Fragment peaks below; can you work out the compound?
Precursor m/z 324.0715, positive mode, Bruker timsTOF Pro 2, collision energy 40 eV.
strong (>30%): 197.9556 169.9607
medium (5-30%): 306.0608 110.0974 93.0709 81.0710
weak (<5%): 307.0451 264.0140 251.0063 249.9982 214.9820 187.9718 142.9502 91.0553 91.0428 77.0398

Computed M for [M+H]+: 324.0715 - 1.0073 = 323.0642
The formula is C14H18BrN3O (+2.8 ppm, RDBE 7).
Explaining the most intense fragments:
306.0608 C14H17BrN3+, loss of water (H2O)
249.9982 C10H9BrN3+, loss of C4H10O
214.9820 C7H8BrN2O+, loss of C7H11N
197.9556 C7H5BrNO+, loss of C7H14N2
169.9607 C6H5BrN+, loss of C8H14N2O
110.0974 C7H12N+, loss of C7H7BrN2O
93.0709 C7H9+, loss of C7H10BrN3O
91.0553 C7H7+, loss of C7H12BrN3O
81.0710 C6H9+, loss of C8H10BrN3O
Fragment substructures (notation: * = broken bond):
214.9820 *N(*)C(=O)c1nc(C)ccc1Br
197.9556 *C(=O)c1nc(C)ccc1Br
169.9607 *c1nc(C)ccc1Br
In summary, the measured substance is Cc1ccc(Br)c(C(=O)N2CC3CCCC3(N)C2)n1, of composition C14H18BrN3O.
